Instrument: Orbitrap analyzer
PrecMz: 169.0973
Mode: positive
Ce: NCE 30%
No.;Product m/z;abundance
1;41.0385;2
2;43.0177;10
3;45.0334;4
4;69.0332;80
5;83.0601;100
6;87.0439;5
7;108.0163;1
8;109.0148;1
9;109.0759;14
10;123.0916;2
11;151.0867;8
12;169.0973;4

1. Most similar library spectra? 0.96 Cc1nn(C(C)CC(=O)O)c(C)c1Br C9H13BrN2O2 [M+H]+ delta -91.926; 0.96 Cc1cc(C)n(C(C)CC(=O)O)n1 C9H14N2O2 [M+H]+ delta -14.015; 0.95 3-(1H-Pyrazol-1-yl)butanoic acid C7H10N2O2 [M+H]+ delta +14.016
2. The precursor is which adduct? [M+H]+
3. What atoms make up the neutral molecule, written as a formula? C8H12N2O2
4. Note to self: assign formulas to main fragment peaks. 151.0867 C8H11N2O+, 109.0759 C6H9N2+, 83.0601 C4H7N2+, 69.0332 C4H5O+, 43.0177 C2H3O+
5. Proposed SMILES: Cc1ccn(CC(C)C(=O)O)n1
